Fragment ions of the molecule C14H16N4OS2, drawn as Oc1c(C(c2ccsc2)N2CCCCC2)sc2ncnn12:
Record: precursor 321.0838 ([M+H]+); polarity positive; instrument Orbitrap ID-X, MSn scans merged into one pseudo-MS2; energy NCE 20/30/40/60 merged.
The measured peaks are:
- S over 30%: 86.0962 [C5H12N+], 139.9748, 180.9888, 207.9998 [C8H6N3S2+], 235.9949 [C9H6N3OS2+]
- M 5 to 30%: 96.0027 [C5H4S+], 123.0136 [C6H5NS+], 137.0167, 138.9670, 153.9779, 321.0840 [C14H17N4OS2+]
- W up to 5%: 69.9871, 85.0105 [C4H5S+], 94.9949 [C5H3S+], 108.0028 [C6H4S+], 110.0058 [C5H4NS+], 126.9669, 134.9898
